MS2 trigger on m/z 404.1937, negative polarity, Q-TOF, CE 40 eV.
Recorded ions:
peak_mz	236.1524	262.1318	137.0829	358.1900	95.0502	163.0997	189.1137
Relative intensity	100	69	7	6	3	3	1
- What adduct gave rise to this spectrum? [M+HCOO]-
- Anyone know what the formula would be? C18H25N5O3
- Neutral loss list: CH2O2 (formic acid from the adduct) to 358.1900
- Compound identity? N-[(3S,4S)-3-{[6-(dimethylamino)pyrimidin-4-yl]amino}oxan-4-yl]-2-(3-methylfuran-2-yl)acetamide
- Elucidated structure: Cc1ccoc1CC(=O)NC1CCOCC1Nc1cc(N(C)C)ncn1
